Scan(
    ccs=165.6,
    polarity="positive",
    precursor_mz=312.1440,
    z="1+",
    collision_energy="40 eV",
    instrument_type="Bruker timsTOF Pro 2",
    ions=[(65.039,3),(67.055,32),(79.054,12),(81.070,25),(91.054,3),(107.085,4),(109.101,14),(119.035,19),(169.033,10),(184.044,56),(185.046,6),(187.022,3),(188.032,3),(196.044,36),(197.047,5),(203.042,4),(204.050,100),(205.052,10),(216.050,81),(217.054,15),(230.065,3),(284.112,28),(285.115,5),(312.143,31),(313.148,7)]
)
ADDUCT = [M+H]+
FORMULA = C14H16F3N5
SMILES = FC(F)(F)c1nc(N2CCCC2C2CCC2)c2nc[nH]c2n1
NAME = 6-(2-cyclobutylpyrrolidin-1-yl)-2-(trifluoromethyl)-9H-purine
